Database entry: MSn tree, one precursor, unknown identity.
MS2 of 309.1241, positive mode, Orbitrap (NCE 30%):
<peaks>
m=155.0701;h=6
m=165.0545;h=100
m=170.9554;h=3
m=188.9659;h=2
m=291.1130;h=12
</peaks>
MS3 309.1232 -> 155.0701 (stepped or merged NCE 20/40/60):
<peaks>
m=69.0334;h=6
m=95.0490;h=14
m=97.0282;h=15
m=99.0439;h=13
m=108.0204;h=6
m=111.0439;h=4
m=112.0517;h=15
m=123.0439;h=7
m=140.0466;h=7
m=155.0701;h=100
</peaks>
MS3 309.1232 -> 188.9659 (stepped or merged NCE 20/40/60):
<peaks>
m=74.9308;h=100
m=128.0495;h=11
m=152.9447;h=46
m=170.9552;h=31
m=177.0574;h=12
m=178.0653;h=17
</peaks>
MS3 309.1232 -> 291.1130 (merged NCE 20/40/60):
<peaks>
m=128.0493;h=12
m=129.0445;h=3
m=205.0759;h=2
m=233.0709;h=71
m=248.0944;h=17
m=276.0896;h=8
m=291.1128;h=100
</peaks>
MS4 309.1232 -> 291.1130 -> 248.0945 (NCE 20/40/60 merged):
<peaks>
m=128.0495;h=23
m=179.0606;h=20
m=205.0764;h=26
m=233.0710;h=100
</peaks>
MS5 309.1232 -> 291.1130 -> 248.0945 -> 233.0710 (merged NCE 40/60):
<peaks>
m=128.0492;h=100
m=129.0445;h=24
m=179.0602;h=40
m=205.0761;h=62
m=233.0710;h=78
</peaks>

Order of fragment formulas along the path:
C18H17N2O3+ -(H2O)-> C18H15N2O2+ -(C2H3O)-> C16H12N2O+ -(CH3)-> C15H9N2O+
ADDUCT	[M+H]+
FORMULA	C18H16N2O3
SMILES	COc1cc(OC)cc(C(=O)Nc2cccc3cccnc23)c1
